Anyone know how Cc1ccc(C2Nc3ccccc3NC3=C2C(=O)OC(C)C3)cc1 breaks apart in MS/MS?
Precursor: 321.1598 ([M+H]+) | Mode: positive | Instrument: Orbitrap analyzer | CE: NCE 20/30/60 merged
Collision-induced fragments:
92.049 17 C6H6N+
119.060 21 C7H7N2+
133.076 16 C8H9N2+
157.076 30 C10H9N2+
159.092 62 C10H11N2+
169.101 8 C13H13+
183.092 11 C12H11N2+
185.071 27 C11H9N2O+
185.107 13 C12H13N2+
211.087 29 C13H11N2O+
229.097 100 C13H13N2O2+
233.108 14 C16H13N2+
259.124 10 C18H15N2+
275.155 22 C19H19N2+
277.170 46 C19H21N2+
287.119 9 C19H15N2O+
288.126 17 C19H16N2O+
303.149 71 C20H19N2O+
321.160 61 C20H21N2O2+
